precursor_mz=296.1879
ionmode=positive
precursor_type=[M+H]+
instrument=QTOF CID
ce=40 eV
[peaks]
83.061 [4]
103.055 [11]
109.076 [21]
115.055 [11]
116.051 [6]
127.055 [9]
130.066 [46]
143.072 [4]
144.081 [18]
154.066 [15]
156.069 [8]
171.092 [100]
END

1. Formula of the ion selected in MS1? C17H22N5+
2. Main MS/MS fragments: 171.092 C11H11N2+; 154.066 C11H8N+; 109.076 C6H9N2+
3. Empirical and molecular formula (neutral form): C17H21N5
4. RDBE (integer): 10
5. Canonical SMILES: CC(NCc1cn(C)nc1-c1ccccc1)c1nccn1C
6. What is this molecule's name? [1-(1-methyl-1H-imidazol-2-yl)ethyl][(1-methyl-3-phenyl-1H-pyrazol-4-yl)methyl]amine
